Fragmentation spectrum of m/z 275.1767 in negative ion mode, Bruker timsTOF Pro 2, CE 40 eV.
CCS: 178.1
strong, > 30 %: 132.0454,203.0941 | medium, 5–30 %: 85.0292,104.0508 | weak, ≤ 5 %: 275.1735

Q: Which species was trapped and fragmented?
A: [M-H]-
Q: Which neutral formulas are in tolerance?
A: C16H24N2O2 (+0.7 ppm), C13H25FN2O3 (-3.4 ppm), C11H25ClN6 (+3.8 ppm), C9H21FN8O (+6.3 ppm); 8 CHNOPSFCl formulas within 10 ppm
Q: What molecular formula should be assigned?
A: C16H24N2O2
Q: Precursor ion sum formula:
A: C16H23N2O2-
Q: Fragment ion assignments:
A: 203.0941 C12H13NO2-, 132.0454 C8H6NO-, 104.0508 C7H6N-
Q: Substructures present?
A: amide; tertiary amine; benzene ring
Q: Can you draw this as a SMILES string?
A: CCN(CC)Cc1ccc(NC(=O)C2CCOC2)cc1
